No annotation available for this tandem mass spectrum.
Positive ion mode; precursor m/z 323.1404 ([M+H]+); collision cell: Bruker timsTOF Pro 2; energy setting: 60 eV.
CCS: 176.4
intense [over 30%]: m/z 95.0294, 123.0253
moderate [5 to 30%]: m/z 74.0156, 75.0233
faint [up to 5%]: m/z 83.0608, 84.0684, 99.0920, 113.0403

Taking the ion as [M+H]+, the neutral mass is 323.1404 - 1.0073 = 322.1331 Da.
Accurate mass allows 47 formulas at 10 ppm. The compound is C16H19FN2O4 (+0.7 ppm, 8 rings plus double bonds).
The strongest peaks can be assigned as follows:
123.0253 C7H4FO+, loss of C9H16N2O3
95.0294 C6H4F+, loss of C10H16N2O4
75.0233 C6H3+, loss of C10H17FN2O4
74.0156 C6H2+, loss of C10H18FN2O4
Output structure O=C(c1ccc(F)cc1)N1CCN(C2(C(=O)O)CCOC2)CC1, formula C16H19FN2O4.
Because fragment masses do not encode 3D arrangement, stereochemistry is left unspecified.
